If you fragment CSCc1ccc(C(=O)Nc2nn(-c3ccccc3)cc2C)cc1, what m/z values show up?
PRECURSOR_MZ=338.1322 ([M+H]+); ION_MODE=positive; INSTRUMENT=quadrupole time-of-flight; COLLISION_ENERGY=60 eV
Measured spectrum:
strong (>30%): 89.039 [C7H5+] 90.046 [C7H6+] 118.042
medium (5-30%): 137.042 [C8H9S+] 165.038 [C9H9OS+] 172.088 [C10H10N3+] 173.095 272.118 [C18H14N3+] 273.125 [C18H15N3+]
weak (<5%): 77.039 [C6H5+] 104.050 [C7H6N+] 117.058 [C8H7N+] 122.018 [C7H6S+] 130.066 142.053 [C9H6N2+] 145.076 [C9H9N2+] 155.061 [C10H7N2+] 169.076 245.107 258.103 [C17H12N3+]
